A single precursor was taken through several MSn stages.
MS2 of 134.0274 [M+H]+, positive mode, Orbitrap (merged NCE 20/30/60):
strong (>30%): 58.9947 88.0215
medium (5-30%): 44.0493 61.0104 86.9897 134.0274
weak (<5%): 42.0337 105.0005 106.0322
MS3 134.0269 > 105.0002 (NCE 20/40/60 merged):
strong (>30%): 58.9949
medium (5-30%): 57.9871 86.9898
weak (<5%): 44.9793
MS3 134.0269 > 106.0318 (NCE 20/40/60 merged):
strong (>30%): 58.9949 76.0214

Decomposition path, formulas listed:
C4H8NO2S+ -(CH3N)-> C3H5O2S+
C4H8NO2S+ -(CO)-> C3H8NOS+
Question: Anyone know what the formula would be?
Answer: C4H7NO2S
Question: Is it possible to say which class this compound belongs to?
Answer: Organic acids and derivatives > Carboxylic acids and derivatives
Question: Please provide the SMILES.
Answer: O=C(O)C1CSCN1
Question: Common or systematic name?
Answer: Timonacic
